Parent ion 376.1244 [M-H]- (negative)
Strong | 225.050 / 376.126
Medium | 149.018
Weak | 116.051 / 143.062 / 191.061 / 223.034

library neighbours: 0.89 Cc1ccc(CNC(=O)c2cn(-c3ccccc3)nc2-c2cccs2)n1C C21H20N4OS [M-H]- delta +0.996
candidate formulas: C15H22F2N3O4P (+0.2 ppm), C20H19N5OS (+1.7 ppm), C12H20F5N5OS (+2.1 ppm), C17H17F6N3 (-2.6 ppm), C14H27ClF2NO4P (-4.6 ppm); 102 CHNOPSFCl formulas within 10 ppm
formula: C20H19N5OS
smiles: c1(-c2nn(-c3ccccc3)cc2C(=O)NCCCn2ccnc2)cccs1
name: N-[3-(1H-imidazol-1-yl)propyl]-1-phenyl-3-(thiophen-2-yl)-1H-pyrazole-4-carboxamide
instrument: Bruker timsTOF Pro 2
collision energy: stepped 20/40/60 eV
ccs: 199.0
